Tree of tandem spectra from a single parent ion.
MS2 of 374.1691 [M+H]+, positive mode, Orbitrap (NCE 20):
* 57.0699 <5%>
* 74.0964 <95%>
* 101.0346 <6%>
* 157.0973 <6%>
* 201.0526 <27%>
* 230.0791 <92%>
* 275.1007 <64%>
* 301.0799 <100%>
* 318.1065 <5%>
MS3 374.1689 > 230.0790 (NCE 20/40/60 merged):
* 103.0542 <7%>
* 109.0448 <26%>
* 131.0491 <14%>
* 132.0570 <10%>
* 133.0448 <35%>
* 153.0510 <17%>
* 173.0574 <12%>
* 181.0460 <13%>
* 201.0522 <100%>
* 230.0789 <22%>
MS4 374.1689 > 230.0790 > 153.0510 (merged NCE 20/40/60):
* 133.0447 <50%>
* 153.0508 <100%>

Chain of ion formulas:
C17H23F3N3O3+ -(C6H12N2O2)-> C11H11F3NO+ -(C2H4FNO)-> C9H7F2+
1. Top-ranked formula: C17H22F3N3O3
2. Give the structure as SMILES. CC(C)(C)NC(=O)NC(=O)CNC1Cc2ccccc2OC1C(F)(F)F
